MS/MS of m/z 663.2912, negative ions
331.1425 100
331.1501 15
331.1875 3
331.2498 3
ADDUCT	[2M-H]-
FORMULA	C16H20N4O4
INSTRUMENT	Bruker timsTOF Pro 2
COLLISION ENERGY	20 eV
CCS	245.6
